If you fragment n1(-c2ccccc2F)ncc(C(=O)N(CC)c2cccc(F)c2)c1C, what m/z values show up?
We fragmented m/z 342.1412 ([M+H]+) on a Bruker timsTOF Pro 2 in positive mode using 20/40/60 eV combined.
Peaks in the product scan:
m/z=95.029; rel=0.21 / m/z=110.041; rel=0.09 / m/z=136.056; rel=0.66 / m/z=138.036; rel=0.29 / m/z=140.088; rel=0.06 / m/z=166.067; rel=0.05 / m/z=203.062; rel=0.31 / m/z=342.142; rel=1.00
